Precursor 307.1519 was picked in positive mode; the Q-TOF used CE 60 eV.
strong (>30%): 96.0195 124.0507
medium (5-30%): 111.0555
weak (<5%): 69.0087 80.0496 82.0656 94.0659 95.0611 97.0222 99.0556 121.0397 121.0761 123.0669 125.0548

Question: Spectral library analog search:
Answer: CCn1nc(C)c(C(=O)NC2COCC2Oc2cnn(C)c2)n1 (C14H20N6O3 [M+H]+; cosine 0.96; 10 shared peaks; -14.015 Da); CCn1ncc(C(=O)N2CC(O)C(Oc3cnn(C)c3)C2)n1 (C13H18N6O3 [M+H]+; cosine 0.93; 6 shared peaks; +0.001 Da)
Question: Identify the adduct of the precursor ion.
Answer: [M+H]+
Question: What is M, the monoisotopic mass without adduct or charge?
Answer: 306.1440
Question: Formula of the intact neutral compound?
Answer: C13H18N6O3
Question: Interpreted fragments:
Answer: 124.0507 C5H6N3O+, 111.0555 C5H7N2O+, 99.0556 C4H7N2O+, 96.0195 C3H2N3O+
Question: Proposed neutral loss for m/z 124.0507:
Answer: C8H13N3O2
Question: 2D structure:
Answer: CCn1ncc(C(=O)NC2COCC2Oc2cnn(C)c2)n1
